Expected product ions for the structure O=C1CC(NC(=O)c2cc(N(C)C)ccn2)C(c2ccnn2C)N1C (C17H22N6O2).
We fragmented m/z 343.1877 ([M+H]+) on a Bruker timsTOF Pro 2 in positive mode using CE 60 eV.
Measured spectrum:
strong (>30%): 121.076 [C7H9N2+]
medium (5-30%): 79.042 [C5H5N+] 80.050 [C5H6N+] 81.057 [C5H7N+] 92.050 [C6H6N+] 93.057 [C6H7N+] 94.065 95.061 [C5H7N2+] 104.050 [C7H6N+] 105.045 [C6H5N2+] 106.053 [C6H6N2+] 119.060 [C7H7N2+] 150.103 [C8H12N3+] 178.098 [C9H12N3O+]
weak (<5%): 96.045 [C5H6NO+] 163.075
Collision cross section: 190.2
